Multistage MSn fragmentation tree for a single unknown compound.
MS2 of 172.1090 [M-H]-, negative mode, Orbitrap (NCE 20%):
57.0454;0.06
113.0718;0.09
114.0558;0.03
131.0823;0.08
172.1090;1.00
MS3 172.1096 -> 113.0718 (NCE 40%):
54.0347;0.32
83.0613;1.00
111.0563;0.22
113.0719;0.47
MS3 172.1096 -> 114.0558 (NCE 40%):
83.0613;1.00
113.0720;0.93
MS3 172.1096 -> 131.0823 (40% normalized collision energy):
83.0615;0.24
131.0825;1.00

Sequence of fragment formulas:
C7H14N3O2- -(C2H5NO)-> C5H9N2O-
C7H14N3O2- -(C2H6N2)-> C5H8NO2-
C7H14N3O2- -(C2H3N)-> C5H11N2O2-
Formula: C7H15N3O2
Class: Carboxylic acids and derivatives / Amino acids, peptides, and analogues
Name: N5-(1-Iminoethyl)ornithine
Smiles: CC(N)=NCCCC(N)C(=O)O
